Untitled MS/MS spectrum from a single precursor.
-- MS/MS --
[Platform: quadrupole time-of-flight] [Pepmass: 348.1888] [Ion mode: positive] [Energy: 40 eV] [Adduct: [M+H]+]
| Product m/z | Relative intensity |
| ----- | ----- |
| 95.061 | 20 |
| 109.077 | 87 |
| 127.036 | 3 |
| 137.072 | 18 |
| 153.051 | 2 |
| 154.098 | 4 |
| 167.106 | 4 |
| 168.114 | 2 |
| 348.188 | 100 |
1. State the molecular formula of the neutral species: C19H23F2N3O
2. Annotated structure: c1(C2(CNC(=O)CCc3cncn3C)CCCC2)cccc(F)c1F
